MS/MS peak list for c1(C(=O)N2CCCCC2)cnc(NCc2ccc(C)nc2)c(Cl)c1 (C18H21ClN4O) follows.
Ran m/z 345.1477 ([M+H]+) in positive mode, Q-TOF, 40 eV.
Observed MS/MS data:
77.0388 (5, C6H5+), 79.0544 (4), 106.0658 (100, C7H8N+), 112.0765 (3, C6H10NO+), 155.0017 (32, C6H4ClN2O+), 196.0875 (3, C12H10N3+), 224.0814 (2, C13H10N3O+), 260.0589 (68, C13H11ClN3O+), 345.1484 (5, C18H22ClN4O+)
